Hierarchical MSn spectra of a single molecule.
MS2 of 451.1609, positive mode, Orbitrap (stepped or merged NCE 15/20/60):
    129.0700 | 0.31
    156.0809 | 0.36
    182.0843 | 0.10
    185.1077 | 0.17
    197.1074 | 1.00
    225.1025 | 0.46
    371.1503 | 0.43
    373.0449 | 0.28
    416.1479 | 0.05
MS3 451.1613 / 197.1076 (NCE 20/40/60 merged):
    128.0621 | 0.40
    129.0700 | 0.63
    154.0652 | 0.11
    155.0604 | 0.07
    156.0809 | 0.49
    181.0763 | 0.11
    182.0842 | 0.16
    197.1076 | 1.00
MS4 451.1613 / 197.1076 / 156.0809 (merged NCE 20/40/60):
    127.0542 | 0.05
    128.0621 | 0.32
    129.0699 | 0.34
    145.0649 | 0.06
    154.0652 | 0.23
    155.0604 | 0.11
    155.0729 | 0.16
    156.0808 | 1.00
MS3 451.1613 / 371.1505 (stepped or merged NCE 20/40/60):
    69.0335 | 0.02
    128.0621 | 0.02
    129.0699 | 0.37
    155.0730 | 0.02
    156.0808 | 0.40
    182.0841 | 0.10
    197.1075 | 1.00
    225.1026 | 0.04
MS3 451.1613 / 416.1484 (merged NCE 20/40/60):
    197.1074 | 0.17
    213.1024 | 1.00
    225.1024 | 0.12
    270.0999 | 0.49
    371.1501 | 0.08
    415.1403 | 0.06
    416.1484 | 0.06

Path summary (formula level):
C23H23N4O6+, minus C10H10N2O6 gives C13H13N2+, minus C2H3N gives C11H10N+
C23H23N4O6+, minus CH4O4 gives C22H19N4O2+
C23H23N4O6+, minus H3O2 gives C23H20N4O4+
Ionization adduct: [M+H]+. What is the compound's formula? C23H22N4O6. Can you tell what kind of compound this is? Organoheterocyclic compounds > Diazanaphthalenes > Benzodiazines. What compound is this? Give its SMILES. CC1(C)C(=O)N2c3ccccc3C(O)(CC(C(=O)O)n3cnc4ccccc4c3=O)C2N1O.
